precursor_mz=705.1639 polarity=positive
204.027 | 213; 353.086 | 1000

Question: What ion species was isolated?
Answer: [2M+H]+
Question: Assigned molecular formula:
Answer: C15H11F3N4O3
Question: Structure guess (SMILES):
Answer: O=C(Nc1ccc2[nH]c(=O)[nH]c2c1)c1cccnc1OCC(F)(F)F
Question: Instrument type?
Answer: Bruker timsTOF Pro 2
Question: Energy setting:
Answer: 20/40/60 eV combined
Question: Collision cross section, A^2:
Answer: 263.1
